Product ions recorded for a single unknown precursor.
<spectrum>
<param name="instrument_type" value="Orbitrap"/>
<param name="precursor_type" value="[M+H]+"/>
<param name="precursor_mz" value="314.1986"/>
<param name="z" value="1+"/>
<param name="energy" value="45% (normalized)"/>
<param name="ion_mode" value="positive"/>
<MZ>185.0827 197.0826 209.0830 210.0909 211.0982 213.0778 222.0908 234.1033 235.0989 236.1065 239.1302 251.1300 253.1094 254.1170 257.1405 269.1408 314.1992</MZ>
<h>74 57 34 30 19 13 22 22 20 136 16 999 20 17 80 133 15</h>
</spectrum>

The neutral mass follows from [M+H]+ as 314.1986 - 1.0073 = 313.1913 Da.
Filtering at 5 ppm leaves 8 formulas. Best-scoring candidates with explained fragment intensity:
C14H24FN5O2 -0.3 ppm, 8%
C9H25ClFN9 +2.5 ppm, 14%
C17H23N5O +3.4 ppm, 26%
C13H28FNO6 +4.0 ppm, 26%
C17H31NS2 +4.9 ppm, 16%
Equal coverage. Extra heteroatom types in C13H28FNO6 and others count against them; C17H23N5O stands (+3.4 ppm, RDBE 9).
Explained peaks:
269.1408 C15H17N4O+, loss of dimethylamine or ethylamine (C2H7N)
257.1405 C14H17N4O+, loss of C3H7N
251.1300 C15H15N4+, loss of C2H9NO
197.0826 C11H9N4+, loss of C6H15NO
185.0827 C10H9N4+, loss of C7H15NO
Fragment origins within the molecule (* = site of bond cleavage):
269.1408 *Cc1nc2c(N)nc3ccccc3c2n1CC(C)(C)O
257.1405 *c1nc2c(N)nc3ccccc3c2n1CC(C)(C)O
251.1300 *Cc1nc2c(N)nc3ccccc3c2n1CC(*)(C)C
185.0827 *c1nc2c(N)nc3ccccc3c2n1*
Answer: Gardiquimod; C17H23N5O; CCNCc1nc2c(N)nc3ccccc3c2n1CC(C)(C)O
